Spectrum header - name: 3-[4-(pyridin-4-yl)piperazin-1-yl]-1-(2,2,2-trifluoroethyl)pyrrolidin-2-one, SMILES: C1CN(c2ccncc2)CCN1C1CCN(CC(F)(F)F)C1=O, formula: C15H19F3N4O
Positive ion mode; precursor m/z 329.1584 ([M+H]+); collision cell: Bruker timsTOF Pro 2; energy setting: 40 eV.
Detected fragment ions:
329.159;100 C15H20F3N4O+ | 190.135;6 | 162.103;5 C9H12N3+ | 121.077;34 C7H9N2+ | 108.069;19 | 107.061;11 C6H7N2+ | 93.057;8 | 80.050;8 C5H6N+
